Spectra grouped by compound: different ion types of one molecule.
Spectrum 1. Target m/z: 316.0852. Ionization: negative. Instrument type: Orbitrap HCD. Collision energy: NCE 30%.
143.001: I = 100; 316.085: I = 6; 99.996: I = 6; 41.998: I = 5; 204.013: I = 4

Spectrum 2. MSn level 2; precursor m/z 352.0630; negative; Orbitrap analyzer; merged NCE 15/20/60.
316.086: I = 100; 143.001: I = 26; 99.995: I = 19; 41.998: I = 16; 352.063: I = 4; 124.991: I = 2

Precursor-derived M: 317.0925 from 316.0852 as [M-H]-; 317.0936 from 352.0630 as [M+Cl]-.
Q: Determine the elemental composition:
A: C16H16ClN3O2
Q: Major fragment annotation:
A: from the [M+Cl]- precursor, 316.086 C16H15ClN3O2-; 143.001 C5H4ClN2O-; 99.995 C4H3ClN-; 41.998 CNO-
Q: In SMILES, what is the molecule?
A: O=C1CCC(NC(=O)c2cc(Cl)c[nH]2)C(c2ccccc2)N1
